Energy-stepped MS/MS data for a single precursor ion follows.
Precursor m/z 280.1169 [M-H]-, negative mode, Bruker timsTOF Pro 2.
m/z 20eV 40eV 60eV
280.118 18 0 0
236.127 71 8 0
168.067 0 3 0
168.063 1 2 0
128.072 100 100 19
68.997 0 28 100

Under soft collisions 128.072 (C6H10NO2-) leads; under hard collisions 68.997 (CF3-) leads.
1. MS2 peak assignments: 236.127 C11H17F3NO-; 128.072 C6H10NO2-; 68.997 CF3-
2. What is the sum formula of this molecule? C12H18F3NO3
3. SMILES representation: CC(C)(CC(=O)N1CCCC1CC(=O)O)C(F)(F)F
